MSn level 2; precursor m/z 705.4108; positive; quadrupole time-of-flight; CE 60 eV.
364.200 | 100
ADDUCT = [2M+Na]+
FORMULA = C20H27N3O2
